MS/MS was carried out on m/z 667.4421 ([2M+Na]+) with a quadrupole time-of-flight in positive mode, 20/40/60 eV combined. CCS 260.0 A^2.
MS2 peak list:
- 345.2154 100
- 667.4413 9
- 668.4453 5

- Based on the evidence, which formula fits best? C18H30N2O3
- Fragmentation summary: 345.2154 C18H30N2NaO3+
